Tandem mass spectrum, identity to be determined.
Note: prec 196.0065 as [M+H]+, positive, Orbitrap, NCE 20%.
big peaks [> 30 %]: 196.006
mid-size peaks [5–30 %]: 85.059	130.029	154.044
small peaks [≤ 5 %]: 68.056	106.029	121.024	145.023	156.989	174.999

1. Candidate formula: C8H5NO3S
2. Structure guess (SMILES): O=C(O)c1csc(-c2ccco2)n1
